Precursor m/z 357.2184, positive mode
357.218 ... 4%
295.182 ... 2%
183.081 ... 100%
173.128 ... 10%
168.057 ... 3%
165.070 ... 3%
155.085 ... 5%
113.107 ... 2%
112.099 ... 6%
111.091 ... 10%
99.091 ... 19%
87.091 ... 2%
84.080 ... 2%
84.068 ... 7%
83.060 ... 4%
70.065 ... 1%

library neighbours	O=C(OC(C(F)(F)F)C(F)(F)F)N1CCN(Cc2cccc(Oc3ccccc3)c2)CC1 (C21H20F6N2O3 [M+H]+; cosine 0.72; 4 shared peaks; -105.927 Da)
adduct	[M+H]+
formula	C21H28N2O3
fragments	183.081 C13H11O+, 173.128 C8H17N2O2+, 155.085 C12H11+, 112.099 C6H12N2+, 111.091 C6H11N2+, 99.091 C5H11N2+, 84.068 C4H8N2+, 83.060 C4H7N2+
smiles	OCCOCCN1CCN(Cc2cccc(Oc3ccccc3)c2)CC1
instrument	Orbitrap ID-X
collision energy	45% (normalized)
